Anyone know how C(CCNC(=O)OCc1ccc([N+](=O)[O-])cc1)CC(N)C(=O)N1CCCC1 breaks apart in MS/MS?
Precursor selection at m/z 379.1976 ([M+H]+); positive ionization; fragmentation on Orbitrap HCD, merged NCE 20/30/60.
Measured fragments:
large (> 30 %) at m/z 72.081 [C4H10N+] 84.081 [C5H10N+] 219.113 [C12H15N2O2+] 226.156 [C11H20N3O2+].
medium (5–30 %) at m/z 78.046 [C6H6+] 106.041 [C7H6O+] 136.039 [C7H6NO2+] 379.198 [C18H27N4O5+].
